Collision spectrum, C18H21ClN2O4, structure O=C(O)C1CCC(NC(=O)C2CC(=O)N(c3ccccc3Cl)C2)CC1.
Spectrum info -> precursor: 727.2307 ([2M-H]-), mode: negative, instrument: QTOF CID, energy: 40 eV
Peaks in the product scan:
# dominant [> 30 %]
363.112 [C18H20ClN2O4-]
# intermediate [5–30 %]
224.092 [C11H14NO4-], 236.093 [C12H14NO4-]
# minor [≤ 5 %]
111.009
CCS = 269.8
